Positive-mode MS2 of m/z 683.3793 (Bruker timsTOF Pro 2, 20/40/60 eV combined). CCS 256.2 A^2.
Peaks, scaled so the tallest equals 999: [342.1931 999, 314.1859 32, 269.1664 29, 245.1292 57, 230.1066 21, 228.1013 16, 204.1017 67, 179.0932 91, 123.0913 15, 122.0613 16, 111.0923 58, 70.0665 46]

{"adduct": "[2M+H]+", "formula": "C18H23N5O2", "precursor_ion": "C36H47N10O4+", "diagnostic_ions": "70.0665 = pyrrolinium (proline/pyrrolidine immonium)", "smiles": "Cc1cc(C)c2c(c1)N(C(=O)c1nnn(C3CCNC3)c1C)CCO2"}
